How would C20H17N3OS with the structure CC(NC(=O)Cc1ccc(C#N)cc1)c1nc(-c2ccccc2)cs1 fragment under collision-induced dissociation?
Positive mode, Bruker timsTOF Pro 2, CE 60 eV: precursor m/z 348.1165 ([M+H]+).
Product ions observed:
m_z 89.039 abundance 3 ann C7H5+
m_z 91.055 abundance 100 ann C7H7+
m_z 116.050 abundance 8 ann C8H6N+
m_z 128.063 abundance 2
m_z 134.019 abundance 33
m_z 135.027 abundance 45
m_z 162.037 abundance 2 ann C9H8NS+
m_z 188.053 abundance 35 ann C11H10NS+
m_z 190.050 abundance 2
Collision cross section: 185.7
